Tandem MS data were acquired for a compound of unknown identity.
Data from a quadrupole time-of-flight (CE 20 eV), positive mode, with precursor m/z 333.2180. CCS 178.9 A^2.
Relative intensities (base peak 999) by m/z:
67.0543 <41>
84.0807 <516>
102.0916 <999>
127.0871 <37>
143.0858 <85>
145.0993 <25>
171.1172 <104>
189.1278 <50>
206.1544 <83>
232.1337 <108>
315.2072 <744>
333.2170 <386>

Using [M+H]+, the arithmetic 333.2180 - 1.0073 gives 332.2107 Da for M.
Filtering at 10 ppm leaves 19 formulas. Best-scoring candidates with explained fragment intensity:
C19H28N2O3 +2.2 ppm, 99%
C9H26F2N8O3 +3.4 ppm, 72%
C14H29ClN6O +4.8 ppm, 88%
Most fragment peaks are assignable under C19H28N2O3, so it is kept (+2.2 ppm, RDBE 7).
The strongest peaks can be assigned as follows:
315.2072 C19H27N2O2+, loss of water (H2O)
232.1337 C14H18NO2+, loss of C5H11NO
206.1544 C13H20NO+, loss of C6H9NO2
171.1172 C13H15+, loss of C6H14N2O3
143.0858 C11H11+, loss of C8H18N2O3
102.0916 C5H12NO+, loss of C14H17NO2
84.0807 C5H10N+, loss of C14H19NO3
Structural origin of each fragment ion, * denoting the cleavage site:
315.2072 *C1(CNC(=O)NCC2(c3ccc(C)cc3)CCOCC2)CCC1
232.1337 *C(=O)NCC1(c2ccc(C)cc2)CCOCC1
206.1544 *NCC1(c2ccc(C)cc2)CCOCC1
102.0916 *NCC1(O)CCC1
Identified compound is 3-[(1-hydroxycyclobutyl)methyl]-1-{[4-(4-methylphenyl)oxan-4-yl]methyl}urea; C19H28N2O3; Cc1ccc(C2(CNC(=O)NCC3(O)CCC3)CCOCC2)cc1
